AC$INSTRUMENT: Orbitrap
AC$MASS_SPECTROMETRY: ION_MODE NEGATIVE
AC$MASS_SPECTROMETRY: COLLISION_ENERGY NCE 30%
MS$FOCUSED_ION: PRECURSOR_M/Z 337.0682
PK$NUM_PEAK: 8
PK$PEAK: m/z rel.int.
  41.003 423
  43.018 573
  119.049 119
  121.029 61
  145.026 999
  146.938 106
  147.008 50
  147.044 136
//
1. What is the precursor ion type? [M-H]-
2. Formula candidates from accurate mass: C9H17F3N2O6S (-1.4 ppm), C14H13F2N4O2P (+3.1 ppm), C17H13F3O4 (-3.3 ppm), C11H21ClF2O5S (-3.4 ppm); 53 CHNOPSFCl formulas within 5 ppm
3. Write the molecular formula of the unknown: C17H13F3O4
4. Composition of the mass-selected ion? C17H12F3O4-
5. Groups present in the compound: carboxylic acid, ester, benzene ring, trifluoromethyl
6. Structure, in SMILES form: O=C(O)c1ccccc1C(=O)OC(C)c1ccccc1C(F)(F)F
